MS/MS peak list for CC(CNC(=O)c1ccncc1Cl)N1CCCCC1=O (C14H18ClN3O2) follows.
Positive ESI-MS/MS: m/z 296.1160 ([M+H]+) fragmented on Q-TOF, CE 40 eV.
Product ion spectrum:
140.1075 999 | 139.9904 465 | 112.1127 144 | 111.9950 78 | 82.0656 64 | 139.1235 60 | 100.0759 57 | 197.0476 47 | 96.0814 34 | 84.0811 21
CCS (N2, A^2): 166.5
